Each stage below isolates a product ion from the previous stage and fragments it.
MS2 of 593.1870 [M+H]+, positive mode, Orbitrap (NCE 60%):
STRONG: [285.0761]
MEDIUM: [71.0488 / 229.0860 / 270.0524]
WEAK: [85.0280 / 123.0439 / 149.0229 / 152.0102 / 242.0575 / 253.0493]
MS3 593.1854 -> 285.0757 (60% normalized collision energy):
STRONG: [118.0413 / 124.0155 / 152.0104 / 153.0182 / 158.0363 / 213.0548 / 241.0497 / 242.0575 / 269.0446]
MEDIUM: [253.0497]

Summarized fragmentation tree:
C28H33O14+ -(C12H20O9)-> C16H13O5+
Empirical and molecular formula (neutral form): C28H32O14
What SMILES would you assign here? COc1ccc(-c2coc3cc(OC4OC(COC5OC(C)C(O)C(O)C5O)C(O)C(O)C4O)cc(O)c3c2=O)cc1
